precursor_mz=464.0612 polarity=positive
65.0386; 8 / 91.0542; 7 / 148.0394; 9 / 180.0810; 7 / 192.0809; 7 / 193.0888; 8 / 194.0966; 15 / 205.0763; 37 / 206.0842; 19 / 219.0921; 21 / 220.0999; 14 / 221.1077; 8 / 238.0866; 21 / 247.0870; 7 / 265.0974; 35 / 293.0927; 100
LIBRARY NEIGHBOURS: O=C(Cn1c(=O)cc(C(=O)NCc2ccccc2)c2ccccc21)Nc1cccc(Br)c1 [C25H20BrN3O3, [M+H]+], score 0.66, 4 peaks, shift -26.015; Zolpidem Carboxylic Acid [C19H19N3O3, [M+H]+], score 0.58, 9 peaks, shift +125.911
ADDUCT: [M+H]+
FORMULA: C23H18BrN3O3
FRAGMENTS: 293.0927 C17H13N2O3+, 265.0974 C16H13N2O2+, 205.0763 C14H9N2+
SMILES: Cc1cc(C=C(C#N)C(=O)Nc2cccc(Br)c2)c(C)n1-c1ccc(C(=O)O)cc1
INSTRUMENT: Orbitrap ID-X, MSn scans merged into one pseudo-MS2
COLLISION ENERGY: merged NCE 20/30/40/60
